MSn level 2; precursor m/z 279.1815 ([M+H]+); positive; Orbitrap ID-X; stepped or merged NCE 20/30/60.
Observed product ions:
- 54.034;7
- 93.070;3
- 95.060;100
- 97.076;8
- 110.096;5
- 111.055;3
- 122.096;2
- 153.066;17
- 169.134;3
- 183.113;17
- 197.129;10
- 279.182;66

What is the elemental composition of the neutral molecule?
C14H22N4O2
SMILES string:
O(CC(=O)NC12CCCC1NCC2)Cc1nccn1C
